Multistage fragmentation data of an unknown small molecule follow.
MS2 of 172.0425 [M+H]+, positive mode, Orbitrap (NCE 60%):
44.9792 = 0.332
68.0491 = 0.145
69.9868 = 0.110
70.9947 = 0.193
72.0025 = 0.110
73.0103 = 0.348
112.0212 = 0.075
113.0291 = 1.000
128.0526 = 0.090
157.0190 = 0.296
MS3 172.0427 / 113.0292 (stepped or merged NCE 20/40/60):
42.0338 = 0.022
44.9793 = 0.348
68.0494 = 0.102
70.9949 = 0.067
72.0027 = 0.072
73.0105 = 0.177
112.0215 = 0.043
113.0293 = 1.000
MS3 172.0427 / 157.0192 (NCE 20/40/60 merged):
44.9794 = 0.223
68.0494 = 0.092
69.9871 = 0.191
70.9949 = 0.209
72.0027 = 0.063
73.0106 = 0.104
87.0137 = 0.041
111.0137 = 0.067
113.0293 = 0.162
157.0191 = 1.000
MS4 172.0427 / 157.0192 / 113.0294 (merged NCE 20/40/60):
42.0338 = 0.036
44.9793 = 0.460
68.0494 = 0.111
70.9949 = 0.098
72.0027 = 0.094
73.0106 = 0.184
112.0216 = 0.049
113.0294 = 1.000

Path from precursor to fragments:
C7H10NO2S+, minus C2H3O2 gives C5H7NS+
C7H10NO2S+, minus CH3 gives C6H7NO2S+, minus CO2 gives C5H7NS+
Which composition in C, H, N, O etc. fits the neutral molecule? C7H9NO2S. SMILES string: CCc1nc(C)c(C(=O)O)s1.
